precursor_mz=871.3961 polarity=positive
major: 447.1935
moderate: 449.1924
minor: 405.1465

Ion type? [2M+Na]+
Assigned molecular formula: C21H32N2O5S
Unsaturation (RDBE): 7
MS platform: Bruker timsTOF Pro 2
Energy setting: 20/40/60 eV combined
CCS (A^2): 285.6
